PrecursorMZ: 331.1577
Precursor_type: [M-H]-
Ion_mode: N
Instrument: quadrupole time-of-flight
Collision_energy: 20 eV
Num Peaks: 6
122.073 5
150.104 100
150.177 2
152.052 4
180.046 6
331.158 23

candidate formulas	C17H21FN4O2 (+0.4 ppm), C10H21FN10S (-1.7 ppm), C12H24F4N4S (-2.4 ppm); 40 CHNOPSFCl formulas within 10 ppm
formula	C17H21FN4O2
groups	methoxy; urea; benzene ring; pyrazole; aryl fluoride
smiles	COc1cc(F)cc(CNC(=O)Nc2cc(C3CCC3)nn2C)c1
